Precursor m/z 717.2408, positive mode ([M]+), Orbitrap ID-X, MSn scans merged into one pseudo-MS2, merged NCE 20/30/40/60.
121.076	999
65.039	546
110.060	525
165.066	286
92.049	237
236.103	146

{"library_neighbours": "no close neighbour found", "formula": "C35H35F2N8O5S+", "precursor_ion": "C35H35F2N8O5S+", "class": "Amino acids, peptides, and analogues", "smiles": "CNCC(=O)OCc1cccnc1N(C)C(=O)OC(C)[n+]1cnn(CC(O)(c2cc(F)ccc2F)C(C)c2nc(-c3ccc(C#N)cc3)cs2)c1", "name": "Isavuconazonium"}
